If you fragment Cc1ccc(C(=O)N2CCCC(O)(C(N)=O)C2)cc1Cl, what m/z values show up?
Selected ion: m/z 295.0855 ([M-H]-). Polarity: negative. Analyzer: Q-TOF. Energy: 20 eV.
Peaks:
strong (>30%): 232.0538 250.0652 295.0855
medium (5-30%): 259.0644
